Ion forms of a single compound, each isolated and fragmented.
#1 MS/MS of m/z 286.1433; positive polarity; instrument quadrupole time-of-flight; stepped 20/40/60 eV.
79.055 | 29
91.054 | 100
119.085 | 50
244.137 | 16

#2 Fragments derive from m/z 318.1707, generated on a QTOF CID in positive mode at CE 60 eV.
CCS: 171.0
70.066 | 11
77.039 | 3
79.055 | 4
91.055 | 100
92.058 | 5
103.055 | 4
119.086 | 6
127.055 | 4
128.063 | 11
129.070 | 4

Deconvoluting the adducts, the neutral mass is 317.1622 from 286.1433 as [M+H-CH3OH]+, 317.1634 from 318.1707 as [M+H]+.
- Which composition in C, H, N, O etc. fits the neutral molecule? C18H23NO4
- Interpreted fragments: from the [M+H-CH3OH]+ precursor, 119.085 C9H11+; 91.054 C7H7+; 79.055 C6H7+
- Resolved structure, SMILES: C1(O)CC(C(=O)N2CCCC2CC(=O)OC)(c2ccccc2)C1
